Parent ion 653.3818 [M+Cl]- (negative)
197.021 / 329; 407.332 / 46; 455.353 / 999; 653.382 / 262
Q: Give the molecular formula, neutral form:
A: C36H58O8
Q: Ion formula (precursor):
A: C36H58ClO8-
Q: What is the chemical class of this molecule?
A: Prenol lipids
Q: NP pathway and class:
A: Terpenoids; Triterpenoids
Q: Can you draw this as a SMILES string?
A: CC1(C)CCC2(C(=O)OC3OC(CO)C(O)C(O)C3O)CCC3(C)C(=CCC4C5(C)CCC(O)C(C)(C)C5CCC43C)C2C1
Q: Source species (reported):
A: Panax japonicus, Hemsleya macrosperma and others
Q: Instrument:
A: Orbitrap ID-X, MSn scans merged into one pseudo-MS2
Q: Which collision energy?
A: merged NCE 20/30/40/60
